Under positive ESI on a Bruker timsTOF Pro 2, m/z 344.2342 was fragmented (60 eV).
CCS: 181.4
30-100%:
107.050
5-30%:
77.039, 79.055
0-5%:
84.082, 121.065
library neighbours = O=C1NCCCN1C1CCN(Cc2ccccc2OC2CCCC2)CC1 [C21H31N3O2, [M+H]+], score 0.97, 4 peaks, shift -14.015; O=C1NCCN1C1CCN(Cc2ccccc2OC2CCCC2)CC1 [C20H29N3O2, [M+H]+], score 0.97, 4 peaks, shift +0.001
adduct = [M+H]+
formula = C20H29N3O2
diagnostic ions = 77.039 = phenyl
smiles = O=C1NCCN1C1CCCN(Cc2ccccc2OC2CCCC2)C1
